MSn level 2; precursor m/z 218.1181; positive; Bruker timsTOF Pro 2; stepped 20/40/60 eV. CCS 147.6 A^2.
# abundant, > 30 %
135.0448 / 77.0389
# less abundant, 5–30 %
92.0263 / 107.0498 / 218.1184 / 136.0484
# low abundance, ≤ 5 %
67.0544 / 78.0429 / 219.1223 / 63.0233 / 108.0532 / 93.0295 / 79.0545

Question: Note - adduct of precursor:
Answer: [M+H-CH3OH]+
Question: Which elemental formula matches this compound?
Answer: C14H19NO3
Question: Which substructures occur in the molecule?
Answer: amide; methoxy; benzene ring
Question: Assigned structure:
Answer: COc1cccc(C(=O)NCC(OC)C2CC2)c1
